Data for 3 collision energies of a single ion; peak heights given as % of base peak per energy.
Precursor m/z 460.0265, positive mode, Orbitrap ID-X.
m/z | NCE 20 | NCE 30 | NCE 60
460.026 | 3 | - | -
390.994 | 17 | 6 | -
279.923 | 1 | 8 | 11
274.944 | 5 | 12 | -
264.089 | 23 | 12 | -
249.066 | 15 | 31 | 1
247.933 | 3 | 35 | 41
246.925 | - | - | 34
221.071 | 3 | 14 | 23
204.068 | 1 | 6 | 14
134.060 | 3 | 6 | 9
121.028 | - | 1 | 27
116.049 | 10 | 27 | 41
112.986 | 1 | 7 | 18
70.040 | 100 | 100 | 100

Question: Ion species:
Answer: [M+H]+
Question: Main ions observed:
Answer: 390.994 C16H12IN2O2+; 246.925 C7H4IO2+; 116.049 C8H6N+; 70.040 C2H4N3+
Question: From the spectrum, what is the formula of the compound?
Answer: C18H14IN5O2
Question: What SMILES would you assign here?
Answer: COc1cc(C=Nn2cnnc2)cc(I)c1OCc1ccccc1C#N
Question: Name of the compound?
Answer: 2-({2-iodo-6-methoxy-4-[(E)-(4H-1,2,4-triazol-4-ylimino)methyl]phenoxy}methyl)benzonitrile
